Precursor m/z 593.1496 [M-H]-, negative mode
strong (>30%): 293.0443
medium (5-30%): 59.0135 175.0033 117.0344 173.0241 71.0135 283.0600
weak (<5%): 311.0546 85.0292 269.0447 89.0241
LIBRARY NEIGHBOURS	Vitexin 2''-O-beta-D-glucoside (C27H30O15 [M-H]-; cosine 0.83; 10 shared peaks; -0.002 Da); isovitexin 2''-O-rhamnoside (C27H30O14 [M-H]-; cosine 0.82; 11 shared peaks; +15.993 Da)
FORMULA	C27H30O15
INSTRUMENT	Orbitrap ID-X
COLLISION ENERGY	60% (normalized)
